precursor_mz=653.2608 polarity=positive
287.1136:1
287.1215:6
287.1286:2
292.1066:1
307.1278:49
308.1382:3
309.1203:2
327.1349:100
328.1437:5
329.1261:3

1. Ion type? [2M+H]+
2. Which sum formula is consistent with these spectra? C16H20F2N2OS
3. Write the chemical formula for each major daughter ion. 307.1278 C16H20FN2OS+, 287.1215 C16H19N2OS+
4. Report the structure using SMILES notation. CC(C)(C)c1cc2c(=O)[nH]c(C3CCCC(F)(F)C3)nc2s1
5. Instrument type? Bruker timsTOF Pro 2
6. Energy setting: 20/40/60 eV combined
7. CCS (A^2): 261.8
